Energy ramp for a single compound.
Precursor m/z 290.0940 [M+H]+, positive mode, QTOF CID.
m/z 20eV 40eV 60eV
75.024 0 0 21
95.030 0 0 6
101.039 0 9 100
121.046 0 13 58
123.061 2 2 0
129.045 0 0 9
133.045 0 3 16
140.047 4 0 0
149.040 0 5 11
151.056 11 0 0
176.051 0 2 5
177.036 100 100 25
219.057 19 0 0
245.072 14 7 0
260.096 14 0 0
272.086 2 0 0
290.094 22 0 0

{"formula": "C14H12FN3O3", "smiles": "CCc1nonc1NC(=O)c1oc2ccc(F)cc2c1C"}
